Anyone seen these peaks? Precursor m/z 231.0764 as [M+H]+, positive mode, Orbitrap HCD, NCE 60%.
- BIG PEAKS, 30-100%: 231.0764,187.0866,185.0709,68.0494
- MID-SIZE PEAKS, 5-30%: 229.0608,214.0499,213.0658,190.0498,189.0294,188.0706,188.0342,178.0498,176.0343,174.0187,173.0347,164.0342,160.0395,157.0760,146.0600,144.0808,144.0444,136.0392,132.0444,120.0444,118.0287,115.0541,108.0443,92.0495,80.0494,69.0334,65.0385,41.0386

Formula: C12H10N2O3. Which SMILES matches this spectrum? c1(=O)c2ccc(C(=O)O)cc2nc2n1CCC2.
